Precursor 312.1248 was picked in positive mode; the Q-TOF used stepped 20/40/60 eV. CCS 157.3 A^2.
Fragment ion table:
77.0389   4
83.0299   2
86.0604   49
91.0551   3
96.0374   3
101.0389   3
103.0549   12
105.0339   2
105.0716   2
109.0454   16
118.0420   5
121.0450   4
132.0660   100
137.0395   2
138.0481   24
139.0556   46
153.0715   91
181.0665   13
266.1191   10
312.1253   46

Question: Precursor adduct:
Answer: [M+H]+
Question: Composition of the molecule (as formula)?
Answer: C15H18FNO5
Question: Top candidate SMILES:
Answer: COc1cccc(CCC(=O)N2CCOC(C(=O)O)C2)c1F
